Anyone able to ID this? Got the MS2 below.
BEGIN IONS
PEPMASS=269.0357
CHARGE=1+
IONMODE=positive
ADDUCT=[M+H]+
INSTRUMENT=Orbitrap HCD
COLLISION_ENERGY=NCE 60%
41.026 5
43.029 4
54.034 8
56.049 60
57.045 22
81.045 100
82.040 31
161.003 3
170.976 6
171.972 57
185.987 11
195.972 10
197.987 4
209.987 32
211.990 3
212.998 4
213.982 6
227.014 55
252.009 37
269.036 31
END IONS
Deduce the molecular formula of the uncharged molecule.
C11H10Cl2N4
Structural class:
Pyrimidines and pyrimidine derivatives
SMILES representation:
CNc1cc(-c2cccc(Cl)c2Cl)nc(N)n1
